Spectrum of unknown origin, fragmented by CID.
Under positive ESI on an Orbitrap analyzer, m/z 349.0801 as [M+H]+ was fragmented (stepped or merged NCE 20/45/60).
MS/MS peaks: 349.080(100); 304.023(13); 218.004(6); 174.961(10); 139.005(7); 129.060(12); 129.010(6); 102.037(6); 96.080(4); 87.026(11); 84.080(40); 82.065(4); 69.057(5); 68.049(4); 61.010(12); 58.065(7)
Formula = C14H21ClN2O2S2
Groups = tertiary amine; sulfonamide; thioether; benzene ring; aryl chloride
Smiles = CN(C)CC1CSCCCN1S(=O)(=O)c1cccc(Cl)c1
